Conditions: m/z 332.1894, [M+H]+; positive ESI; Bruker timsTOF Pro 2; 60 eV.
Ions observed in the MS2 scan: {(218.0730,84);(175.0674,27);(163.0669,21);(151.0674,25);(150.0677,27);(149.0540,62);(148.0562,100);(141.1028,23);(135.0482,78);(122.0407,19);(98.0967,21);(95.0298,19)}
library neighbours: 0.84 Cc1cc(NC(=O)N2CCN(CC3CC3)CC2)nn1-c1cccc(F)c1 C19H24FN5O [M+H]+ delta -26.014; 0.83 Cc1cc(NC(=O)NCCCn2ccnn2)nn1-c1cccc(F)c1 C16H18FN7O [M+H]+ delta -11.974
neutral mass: 331.1808
candidate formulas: C17H22FN5O (+3.9 ppm), C13H28ClF2N3O2 (-5.1 ppm), C17H30FNS2 (+5.3 ppm); 23 CHNOPSFCl formulas within 10 ppm
formula: C17H22FN5O
smiles: Fc1cccc(-n2nc(NC(=O)NC3CCN(C)CC3)cc2C)c1
